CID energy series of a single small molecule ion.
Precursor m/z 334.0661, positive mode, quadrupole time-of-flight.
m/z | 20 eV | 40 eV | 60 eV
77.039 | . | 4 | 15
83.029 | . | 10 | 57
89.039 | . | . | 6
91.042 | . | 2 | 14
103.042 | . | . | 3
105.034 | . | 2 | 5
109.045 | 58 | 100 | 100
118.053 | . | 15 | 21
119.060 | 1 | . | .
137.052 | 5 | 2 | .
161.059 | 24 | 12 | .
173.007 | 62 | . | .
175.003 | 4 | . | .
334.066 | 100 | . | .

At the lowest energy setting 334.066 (C15H13FN3O3S+) is the base peak; at the highest, 109.045 (C7H6F+) is.
Q: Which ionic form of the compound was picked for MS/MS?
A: [M+H]+
Q: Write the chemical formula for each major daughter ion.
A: 173.007 C7H6FO2S+; 118.053 C7H6N2+; 109.045 C7H6F+; 77.039 C6H5+
Q: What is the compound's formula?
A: C15H12FN3O3S
Q: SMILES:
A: Cc1cc(F)cc(S(=O)(=O)Nc2nnc(-c3ccccc3)o2)c1
Q: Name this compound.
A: 3-fluoro-5-methyl-N-(5-phenyl-1,3,4-oxadiazol-2-yl)benzene-1-sulfonamide
